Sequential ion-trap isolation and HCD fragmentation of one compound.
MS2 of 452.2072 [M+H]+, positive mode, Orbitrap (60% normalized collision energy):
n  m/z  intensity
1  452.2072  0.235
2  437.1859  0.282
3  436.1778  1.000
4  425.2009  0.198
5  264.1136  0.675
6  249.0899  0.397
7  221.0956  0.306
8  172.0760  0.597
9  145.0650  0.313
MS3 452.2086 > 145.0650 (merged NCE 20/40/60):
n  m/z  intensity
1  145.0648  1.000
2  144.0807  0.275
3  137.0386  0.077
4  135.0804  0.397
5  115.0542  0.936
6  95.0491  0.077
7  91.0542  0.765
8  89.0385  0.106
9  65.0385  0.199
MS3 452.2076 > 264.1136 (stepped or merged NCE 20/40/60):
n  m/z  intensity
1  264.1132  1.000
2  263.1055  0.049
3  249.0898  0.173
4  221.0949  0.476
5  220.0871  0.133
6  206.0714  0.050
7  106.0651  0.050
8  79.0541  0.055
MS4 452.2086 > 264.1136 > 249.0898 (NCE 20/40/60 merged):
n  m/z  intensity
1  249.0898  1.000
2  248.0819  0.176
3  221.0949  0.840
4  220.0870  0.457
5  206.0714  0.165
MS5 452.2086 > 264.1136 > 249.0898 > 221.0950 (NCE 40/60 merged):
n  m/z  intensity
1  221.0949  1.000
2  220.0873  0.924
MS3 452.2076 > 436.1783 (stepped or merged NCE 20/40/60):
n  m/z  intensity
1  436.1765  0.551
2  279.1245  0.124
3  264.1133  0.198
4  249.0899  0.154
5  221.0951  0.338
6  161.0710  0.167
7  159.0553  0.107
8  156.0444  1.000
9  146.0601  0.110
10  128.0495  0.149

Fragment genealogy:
C27H26N5O2+ -(C17H17N5O)-> C10H9O+
C27H26N5O2+ -(C11H12N2O)-> C16H14N3O+ -(CH3)-> C15H11N3O+ -(CO)-> C14H11N3+
C27H26N5O2+ -(CH4)-> C26H22N5O2+
1. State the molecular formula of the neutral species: C27H25N5O2
2. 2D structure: COc1ccc2c(Nc3cc(NC(=O)c4cccc(C(C)(C)C#N)c4)ccc3C)ncnc2c1
